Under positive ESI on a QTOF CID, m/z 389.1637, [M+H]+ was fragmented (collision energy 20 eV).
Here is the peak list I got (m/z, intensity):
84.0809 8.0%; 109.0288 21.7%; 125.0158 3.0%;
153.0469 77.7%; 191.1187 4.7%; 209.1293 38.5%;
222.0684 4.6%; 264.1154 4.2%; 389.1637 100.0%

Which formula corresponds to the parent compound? C21H25ClN2O3
Deduced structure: Cc1occc1C(=O)NC1CCN(C(=O)C(C)(C)c2cccc(Cl)c2)CC1
